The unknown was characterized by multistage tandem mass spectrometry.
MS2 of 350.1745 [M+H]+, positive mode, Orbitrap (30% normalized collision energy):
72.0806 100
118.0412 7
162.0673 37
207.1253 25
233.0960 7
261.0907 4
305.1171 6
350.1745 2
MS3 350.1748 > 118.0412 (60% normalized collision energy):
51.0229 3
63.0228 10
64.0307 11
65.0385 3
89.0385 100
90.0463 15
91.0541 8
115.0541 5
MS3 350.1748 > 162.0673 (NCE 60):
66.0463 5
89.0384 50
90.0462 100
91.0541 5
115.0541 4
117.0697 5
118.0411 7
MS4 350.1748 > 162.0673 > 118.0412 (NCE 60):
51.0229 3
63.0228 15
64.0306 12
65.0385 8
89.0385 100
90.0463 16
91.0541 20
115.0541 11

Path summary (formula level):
C22H24NO3+ -(C14H18NO2)-> C8H6O+
C22H24NO3+ -(C12H14NO)-> C10H10O2+ -(C2H4O)-> C8H6O+
{"formula": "C22H23NO3", "smiles": "CN(C)CCOC(=O)c1ccc(COc2cccc3ccccc23)cc1", "name": "2-(dimethylamino)ethyl 4-[(1-naphthyloxy)methyl]benzoate"}
